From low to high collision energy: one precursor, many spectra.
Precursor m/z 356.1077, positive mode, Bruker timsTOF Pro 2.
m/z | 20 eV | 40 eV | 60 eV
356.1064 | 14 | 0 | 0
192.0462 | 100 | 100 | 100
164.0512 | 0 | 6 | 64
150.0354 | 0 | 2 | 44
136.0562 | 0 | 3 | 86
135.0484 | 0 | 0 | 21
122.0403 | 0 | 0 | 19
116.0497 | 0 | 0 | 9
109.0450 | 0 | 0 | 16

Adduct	[M+H]+
Fragments	192.0462 C10H7FNO2+; 164.0512 C9H7FNO+; 150.0354 C8H5FNO+; 136.0562 C8H7FN+; 135.0484 C5H11O2S+; 122.0403 C7H5FN+; 109.0450 C7H6F+
Formula	C15H18FN3O4S
Smiles	CNS(=O)(=O)C1CCN(C(=O)c2cc3c(cc2F)NC(=O)CC3)C1
